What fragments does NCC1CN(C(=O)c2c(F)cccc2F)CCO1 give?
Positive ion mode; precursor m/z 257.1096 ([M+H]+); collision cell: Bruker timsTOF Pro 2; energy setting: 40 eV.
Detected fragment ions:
strong (>30%): 141.0150 [C7H3F2O+]
medium (5-30%): 113.0201 [C6H3F2+]
weak (<5%): 184.0577 [C9H8F2NO+] 185.0417 [C9H7F2O2+]
